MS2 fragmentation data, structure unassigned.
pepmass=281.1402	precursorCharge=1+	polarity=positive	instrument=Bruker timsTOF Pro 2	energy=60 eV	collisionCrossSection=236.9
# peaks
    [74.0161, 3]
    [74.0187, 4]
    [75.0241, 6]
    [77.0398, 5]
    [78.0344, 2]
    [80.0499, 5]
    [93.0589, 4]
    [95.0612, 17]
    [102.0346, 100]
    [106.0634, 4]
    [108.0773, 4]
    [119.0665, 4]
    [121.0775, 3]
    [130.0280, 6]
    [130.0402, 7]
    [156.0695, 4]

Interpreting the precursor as [M+H]+ gives M = 281.1402 - 1.0073, i.e. 280.1329 Da.
Of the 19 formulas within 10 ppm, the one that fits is C16H16N4O (+1.8 ppm, RDBE 11).
Fragment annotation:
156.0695 C10H8N2+, loss of C6H9N2O
130.0402 C7H4N3+, loss of C9H13NO
130.0280 C8H4NO+, loss of C8H13N3
102.0346 C7H4N+, loss of C9H13N3O
95.0612 C5H7N2+, loss of C11H10N2O
93.0589 C6H7N+, loss of C10H10N3O
80.0499 C5H6N+, loss of C11H11N3O
77.0398 C6H5+, loss of C10H12N4O; phenyl
75.0241 C6H3+, loss of C10H14N4O
Bond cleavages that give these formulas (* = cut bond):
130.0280 *C(=O)c1cccc(C#N)c1
102.0346 *c1cccc(C#N)c1
95.0612 *C(*)c1cnn(C)c1
77.0398 *c1cccc(*)c1
Best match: Cn1cc(C2CCCN2C(=O)c2cccc(C#N)c2)cn1 [C16H16N4O]
